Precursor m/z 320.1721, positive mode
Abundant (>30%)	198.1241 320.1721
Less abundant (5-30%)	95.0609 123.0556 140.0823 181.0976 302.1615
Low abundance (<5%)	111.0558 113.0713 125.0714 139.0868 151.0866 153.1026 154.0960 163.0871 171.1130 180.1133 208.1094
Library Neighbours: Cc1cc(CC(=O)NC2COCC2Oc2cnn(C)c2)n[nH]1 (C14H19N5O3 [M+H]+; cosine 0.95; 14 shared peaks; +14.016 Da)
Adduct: [M+H]+
Candidate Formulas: C15H21N5O3 (+1.2 ppm), C11H25F3N3O2P (+3.7 ppm), C9H22N9O2P (+4.4 ppm); 20 CHNOPSFCl formulas within 10 ppm
Formula: C15H21N5O3
Fragments: 302.1615 C15H20N5O2+; 198.1241 C9H16N3O2+; 181.0976 C9H13N2O2+
Smiles: n1c(CC(=O)NC2COCC2Oc2cnn(CC)c2)ccn1C
Instrument: Bruker timsTOF Pro 2
Collision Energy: 20 eV
Ccs: 171.5
